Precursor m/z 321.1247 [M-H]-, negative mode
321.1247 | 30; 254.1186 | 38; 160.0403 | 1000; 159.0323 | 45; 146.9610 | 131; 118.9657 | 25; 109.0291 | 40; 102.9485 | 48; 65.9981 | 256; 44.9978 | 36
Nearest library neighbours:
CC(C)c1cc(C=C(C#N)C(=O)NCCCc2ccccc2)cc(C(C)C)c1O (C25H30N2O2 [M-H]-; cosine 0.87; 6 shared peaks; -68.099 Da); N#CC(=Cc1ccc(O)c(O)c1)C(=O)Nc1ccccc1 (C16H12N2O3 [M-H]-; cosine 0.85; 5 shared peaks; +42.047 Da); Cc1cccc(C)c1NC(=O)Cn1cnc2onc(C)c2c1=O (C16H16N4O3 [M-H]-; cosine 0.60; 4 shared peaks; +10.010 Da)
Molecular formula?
C19H18N2O3
Give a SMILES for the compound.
N#CC(=Cc1ccc(O)c(O)c1)C(=O)NCCCc1ccccc1
Common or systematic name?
TYRPHOSTIN AG 555
MS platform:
Orbitrap ID-X
Energy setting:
NCE 45%
